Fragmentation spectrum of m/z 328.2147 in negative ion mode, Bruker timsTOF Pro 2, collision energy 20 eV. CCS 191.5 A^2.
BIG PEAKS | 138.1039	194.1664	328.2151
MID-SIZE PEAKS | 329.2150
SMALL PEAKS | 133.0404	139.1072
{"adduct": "[M-H]-", "candidate_formulas": "C18H27N5O (+1.3 ppm), C17H31NO5 (+5.3 ppm), C18H32FNOS (+9.5 ppm); 11 CHNOPSFCl formulas within 10 ppm", "formula": "C18H27N5O", "groups": "urea, pyridine, pyrazole", "smiles": "CC(C)(C)c1cc(NC(=O)NCc2cccnc2)n(C(C)(C)C)n1"}
